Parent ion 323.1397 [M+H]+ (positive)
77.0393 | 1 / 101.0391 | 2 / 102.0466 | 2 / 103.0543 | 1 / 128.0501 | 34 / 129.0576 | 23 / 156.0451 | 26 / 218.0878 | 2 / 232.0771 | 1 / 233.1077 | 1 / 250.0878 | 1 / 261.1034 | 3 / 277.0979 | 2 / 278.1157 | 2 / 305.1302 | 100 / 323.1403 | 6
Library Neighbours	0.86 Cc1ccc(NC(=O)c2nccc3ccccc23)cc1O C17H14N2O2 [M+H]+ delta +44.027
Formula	C19H18N2O3
Fragments	305.1302 C19H17N2O2+, 261.1034 C17H13N2O+, 156.0451 C10H6NO+, 129.0576 C9H7N+, 128.0501 C9H6N+
Neutral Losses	H2O (water) to 305.1302
Rdbe	12
Smiles	O(CC)c1ccc(NC(=O)c2cncc3ccccc23)cc1CO
Instrument	Bruker timsTOF Pro 2
Collision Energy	20/40/60 eV combined
Ccs	175.8
